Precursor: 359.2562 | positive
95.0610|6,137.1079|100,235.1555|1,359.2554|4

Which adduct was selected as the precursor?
[M+H]+
Formula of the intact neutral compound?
C19H30N6O
Peak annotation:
137.1079 C8H13N2+, 95.0610 C5H7N2+
Best-matching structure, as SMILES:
CCN1C(=O)CC(CNCc2cn(C(C)C)nc2C)C1c1nccn1C
Instrument:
Bruker timsTOF Pro 2
Which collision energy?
20 eV
CCS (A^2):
189.6
